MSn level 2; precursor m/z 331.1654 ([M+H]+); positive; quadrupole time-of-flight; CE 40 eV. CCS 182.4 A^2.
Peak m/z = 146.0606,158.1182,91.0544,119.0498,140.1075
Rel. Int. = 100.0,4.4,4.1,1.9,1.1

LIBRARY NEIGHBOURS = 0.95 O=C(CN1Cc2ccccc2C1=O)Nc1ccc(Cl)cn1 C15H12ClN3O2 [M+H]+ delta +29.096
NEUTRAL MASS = 330.1580
FORMULA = C18H22N2O4
PRECURSOR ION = C18H23N2O4+
DIAGNOSTIC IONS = 91.0544 = benzyl/tropylium
RDBE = 9
NAME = 3-{1-[2-(1-oxo-2,3-dihydro-1H-isoindol-2-yl)acetyl]piperidin-4-yl}propanoic acid
SMILES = O=C(O)CCC1CCN(C(=O)CN2Cc3ccccc3C2=O)CC1
